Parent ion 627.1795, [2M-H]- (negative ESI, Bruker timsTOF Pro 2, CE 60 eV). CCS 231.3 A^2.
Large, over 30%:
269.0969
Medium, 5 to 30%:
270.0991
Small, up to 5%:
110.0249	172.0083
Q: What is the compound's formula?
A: C13H18N2O5S
Q: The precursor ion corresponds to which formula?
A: C26H35N4O10S2-
Q: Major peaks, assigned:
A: 269.0969 C12H17N2O3S-, 172.0083 C6H6NO3S-
Q: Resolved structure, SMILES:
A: COc1cncc(S(=O)(=O)N2CCCCC2CC(=O)O)c1
